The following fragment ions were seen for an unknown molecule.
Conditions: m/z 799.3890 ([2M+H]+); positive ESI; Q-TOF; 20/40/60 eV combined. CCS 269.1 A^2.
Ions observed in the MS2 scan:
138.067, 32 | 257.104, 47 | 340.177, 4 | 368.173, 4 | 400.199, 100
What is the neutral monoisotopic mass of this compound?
399.1907
Formula, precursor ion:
C40H51N10O8+
Determine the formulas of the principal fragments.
400.199 C20H26N5O4+; 257.104 C13H13N4O2+; 138.067 C6H8N3O+
What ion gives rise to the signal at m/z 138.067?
C6H8N3O+
So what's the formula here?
C20H25N5O4
Hydrogen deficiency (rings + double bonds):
11
Anyone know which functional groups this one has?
ester; amide; methoxy; benzene ring; piperidine
Structural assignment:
COC(=O)C1CCCCN1C(=O)c1cccc(NC(=O)CCc2cn(C)nn2)c1
